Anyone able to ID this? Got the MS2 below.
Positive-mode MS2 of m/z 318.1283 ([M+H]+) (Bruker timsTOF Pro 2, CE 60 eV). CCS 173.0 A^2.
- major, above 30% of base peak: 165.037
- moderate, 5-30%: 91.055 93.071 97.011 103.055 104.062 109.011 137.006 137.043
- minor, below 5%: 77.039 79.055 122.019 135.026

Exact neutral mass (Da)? 317.1198
Formula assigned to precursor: C16H20N3O2S+
Identify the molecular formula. C16H19N3O2S
Translate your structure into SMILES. Cc1nc(C2CCCN2C(=O)c2cc3c(s2)CCCC3)no1
Structure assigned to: 5-methyl-3-[1-(4,5,6,7-tetrahydro-1-benzothiophene-2-carbonyl)pyrrolidin-2-yl]-1,2,4-oxadiazole
